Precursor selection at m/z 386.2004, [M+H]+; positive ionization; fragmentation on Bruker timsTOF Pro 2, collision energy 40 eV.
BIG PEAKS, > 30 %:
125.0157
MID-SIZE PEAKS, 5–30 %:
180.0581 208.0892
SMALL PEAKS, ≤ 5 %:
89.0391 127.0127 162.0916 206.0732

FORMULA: C22H28ClN3O
SMILES: Clc1ccc(CN2CCC(NC3CCCOC3c3ccncc3)CC2)cc1
